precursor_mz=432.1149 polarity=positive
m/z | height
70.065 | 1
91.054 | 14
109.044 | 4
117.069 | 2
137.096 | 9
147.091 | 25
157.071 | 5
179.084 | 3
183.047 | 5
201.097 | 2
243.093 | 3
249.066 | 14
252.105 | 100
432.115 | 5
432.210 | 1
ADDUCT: [M+H]+
FORMULA: C21H22ClN3O3S
DIAGNOSTIC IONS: 91.054 = benzyl/tropylium
NAME: 3-(4-CHLOROPHENYL)-5-[1-(4-PROPYLBENZENESULFONYL)PYRROLIDIN-2-YL]-1,2,4-OXADIAZOLE
SMILES: CCCc1ccc(S(=O)(=O)N2CCCC2c2nc(-c3ccc(Cl)cc3)no2)cc1
INSTRUMENT: Orbitrap ID-X
COLLISION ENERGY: stepped or merged NCE 15/20/60
